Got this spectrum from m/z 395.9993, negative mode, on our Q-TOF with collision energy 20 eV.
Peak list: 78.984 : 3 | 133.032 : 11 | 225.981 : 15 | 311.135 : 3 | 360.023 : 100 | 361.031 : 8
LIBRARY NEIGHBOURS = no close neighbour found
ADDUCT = [M+Cl]-
CANDIDATE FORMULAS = C12H10F6NO3P (-1.0 ppm), C12H15Cl2F2NO5 (+1.0 ppm), C15H17Cl2NO3S (-2.0 ppm), C12H11NO12 (+4.9 ppm); 142 CHNOPSFCl formulas within 10 ppm
FORMULA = C15H17Cl2NO3S
NEUTRAL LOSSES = Cl (a chlorine radical) to 361.031; ClH (hydrogen chloride) to 360.023
NAME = N-[(1R,2S)-2-(2,4-dichlorophenyl)cyclopropyl]-1-methanesulfonylcyclobutane-1-carboxamide
SMILES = CS(=O)(=O)C1(C(=O)NC2CC2c2ccc(Cl)cc2Cl)CCC1
